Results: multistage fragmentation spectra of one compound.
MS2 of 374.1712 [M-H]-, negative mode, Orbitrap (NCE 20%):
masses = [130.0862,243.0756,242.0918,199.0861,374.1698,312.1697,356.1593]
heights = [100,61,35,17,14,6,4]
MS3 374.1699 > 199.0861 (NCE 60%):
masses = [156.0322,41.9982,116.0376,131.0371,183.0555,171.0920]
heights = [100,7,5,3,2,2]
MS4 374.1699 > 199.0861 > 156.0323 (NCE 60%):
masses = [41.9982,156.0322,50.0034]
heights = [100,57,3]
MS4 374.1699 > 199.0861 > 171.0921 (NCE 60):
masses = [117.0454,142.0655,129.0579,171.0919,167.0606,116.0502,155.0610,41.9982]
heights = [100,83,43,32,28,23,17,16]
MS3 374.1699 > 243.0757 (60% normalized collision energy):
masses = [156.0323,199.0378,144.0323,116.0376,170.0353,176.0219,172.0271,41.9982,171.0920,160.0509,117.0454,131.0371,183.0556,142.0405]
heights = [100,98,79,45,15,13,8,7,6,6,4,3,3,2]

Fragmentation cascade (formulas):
C19H24N3O5- -(C6H13NO2)-> C13H11N2O3-
Formula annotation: C19H25N3O5. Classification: Organic acids and derivatives > Carboxylic acids and derivatives. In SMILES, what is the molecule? CCC(C)C(NC(=O)C(C(C)C)n1c(=O)[nH]c2ccccc2c1=O)C(=O)O. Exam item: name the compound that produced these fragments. EiM07-17671.
